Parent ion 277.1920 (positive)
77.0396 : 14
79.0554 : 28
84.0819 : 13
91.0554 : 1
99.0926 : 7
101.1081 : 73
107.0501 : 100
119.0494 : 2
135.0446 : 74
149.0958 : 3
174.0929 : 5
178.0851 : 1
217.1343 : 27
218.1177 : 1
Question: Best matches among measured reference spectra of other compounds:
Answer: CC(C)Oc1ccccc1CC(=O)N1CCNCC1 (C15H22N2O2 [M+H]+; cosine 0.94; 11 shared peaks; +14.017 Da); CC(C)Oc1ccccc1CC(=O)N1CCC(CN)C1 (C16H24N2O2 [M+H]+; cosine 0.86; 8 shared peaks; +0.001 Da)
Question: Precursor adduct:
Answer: [M+H]+
Question: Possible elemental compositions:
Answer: C9H24N8S (+0.9 ppm), C16H24N2O2 (+3.4 ppm), C11H22F2N6 (-9.7 ppm); 9 CHNOPSFCl formulas within 10 ppm
Question: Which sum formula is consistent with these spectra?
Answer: C16H24N2O2
Question: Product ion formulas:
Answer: 135.0446 C8H7O2+; 107.0501 C7H7O+; 101.1081 C5H13N2+
Question: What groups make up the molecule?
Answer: amide; secondary amine; benzene ring; piperazine
Question: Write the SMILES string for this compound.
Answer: CC(C)Oc1ccccc1CC(=O)N1CCNCC1C
Question: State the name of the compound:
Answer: 1-(2-methylpiperazin-1-yl)-2-[2-(propan-2-yloxy)phenyl]ethan-1-one
Question: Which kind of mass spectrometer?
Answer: Bruker timsTOF Pro 2
Question: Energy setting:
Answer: 40 eV
Question: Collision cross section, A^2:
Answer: 166.3
